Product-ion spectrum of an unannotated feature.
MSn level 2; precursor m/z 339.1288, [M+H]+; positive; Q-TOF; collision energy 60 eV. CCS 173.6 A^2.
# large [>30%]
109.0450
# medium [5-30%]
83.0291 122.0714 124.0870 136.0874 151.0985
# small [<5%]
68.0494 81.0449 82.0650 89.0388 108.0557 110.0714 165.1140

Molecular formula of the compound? C15H19FN4O2S. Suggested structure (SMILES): CN(Cc1nnc(C2CC2)n1C)S(=O)(=O)Cc1ccccc1F.
